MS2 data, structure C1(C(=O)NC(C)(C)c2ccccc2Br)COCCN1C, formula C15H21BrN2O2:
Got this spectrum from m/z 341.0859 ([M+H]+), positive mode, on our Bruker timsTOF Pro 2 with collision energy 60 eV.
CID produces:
Peak m/z | rel_int
:-: | :-:
70.066 | 94
72.081 | 73
89.039 | 87
90.047 | 225
100.076 | 810
115.055 | 33
117.070 | 130
168.965 | 999
CCS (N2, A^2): 168.1
